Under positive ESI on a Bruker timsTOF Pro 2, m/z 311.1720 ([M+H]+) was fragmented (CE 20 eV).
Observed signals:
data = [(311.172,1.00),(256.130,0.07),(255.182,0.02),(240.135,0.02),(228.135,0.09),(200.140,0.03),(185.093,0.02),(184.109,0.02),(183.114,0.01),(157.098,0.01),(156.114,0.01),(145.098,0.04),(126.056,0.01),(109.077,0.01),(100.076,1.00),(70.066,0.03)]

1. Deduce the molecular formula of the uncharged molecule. C14H22N4O4
2. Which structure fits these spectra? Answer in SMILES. n1c(CC)noc1COC1CN(C(=O)C2CN(C)CCO2)C1
3. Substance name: 2-{3-[(3-ethyl-1,2,4-oxadiazol-5-yl)methoxy]azetidine-1-carbonyl}-4-methylmorpholine
